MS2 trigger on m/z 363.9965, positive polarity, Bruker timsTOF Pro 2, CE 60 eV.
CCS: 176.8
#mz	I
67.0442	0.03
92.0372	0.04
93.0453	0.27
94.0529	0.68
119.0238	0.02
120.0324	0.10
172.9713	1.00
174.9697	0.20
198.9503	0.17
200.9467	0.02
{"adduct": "[M+H]+", "neutral_mass": "362.9888", "precursor_ion": "C11H15BrN3O4S+", "fragments": "172.9713 C5H6BrN2+; 94.0529 C5H6N2+; 93.0453 C5H5N2+", "formula": "C11H14BrN3O4S", "rdbe": "6", "groups": "methoxy; urea; pyridine; aryl bromide", "smiles": "COC1CS(=O)(=O)CC1NC(=O)Nc1ccncc1Br"}
